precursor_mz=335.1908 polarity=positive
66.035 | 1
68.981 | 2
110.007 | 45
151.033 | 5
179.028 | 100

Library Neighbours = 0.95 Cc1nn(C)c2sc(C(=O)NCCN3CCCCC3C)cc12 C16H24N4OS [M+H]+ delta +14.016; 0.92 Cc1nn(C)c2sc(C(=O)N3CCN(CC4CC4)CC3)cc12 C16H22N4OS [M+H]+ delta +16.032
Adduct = [M+H]+
Candidate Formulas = C12H21F3N8 (-1.8 ppm), C17H26N4OS (+2.4 ppm), C19H24F2N2O (-6.4 ppm); 29 CHNOPSFCl formulas within 10 ppm
Formula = C17H26N4OS
Fragments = 179.028 C8H7N2OS+; 151.033 C7H7N2S+
Smiles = Cc1nn(C)c2sc(C(=O)NCC(C)N3CCC(C)CC3)cc12
Instrument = Bruker timsTOF Pro 2
Collision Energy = 60 eV
Ccs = 186.0
